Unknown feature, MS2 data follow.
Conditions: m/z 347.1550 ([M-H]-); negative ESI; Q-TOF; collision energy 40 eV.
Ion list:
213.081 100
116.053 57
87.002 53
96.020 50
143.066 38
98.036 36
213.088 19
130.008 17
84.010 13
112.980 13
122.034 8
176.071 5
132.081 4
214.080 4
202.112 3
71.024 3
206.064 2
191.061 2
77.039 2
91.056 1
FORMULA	C17H24N4O2S
GROUPS	alcohol, urea, benzene ring
SMILES	CC(C)(C)c1nnc(CNC(=O)NC(CO)Cc2ccccc2)s1
